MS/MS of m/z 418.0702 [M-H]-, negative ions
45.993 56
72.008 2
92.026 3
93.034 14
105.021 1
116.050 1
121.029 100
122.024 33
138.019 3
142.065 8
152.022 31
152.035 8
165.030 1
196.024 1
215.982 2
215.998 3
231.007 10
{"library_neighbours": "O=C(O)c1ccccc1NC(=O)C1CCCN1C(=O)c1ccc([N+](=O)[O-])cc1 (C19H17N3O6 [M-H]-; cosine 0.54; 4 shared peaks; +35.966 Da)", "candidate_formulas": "C13H17F4N3O6S (+0.1 ppm), C21H13F4NO4 (-1.4 ppm), C14H19ClFN7OS2 (+2.3 ppm), C12H16ClFN9O3P (-2.7 ppm), C18H17N3O7S (-3.0 ppm); 121 CHNOPSFCl formulas within 5 ppm", "formula": "C18H17N3O7S", "fragments": "122.024 C6H4NO2-; 121.029 C7H5O2-; 45.993 NO2-", "groups": "carboxylic acid, methoxy, nitro, sulfonamide, benzene ring, indole", "smiles": "COc1ccc(S(=O)(=O)NC(Cc2c[nH]c3ccccc23)C(=O)O)cc1[N+](=O)[O-]", "instrument": "Orbitrap ID-X", "collision_energy": "NCE 60"}
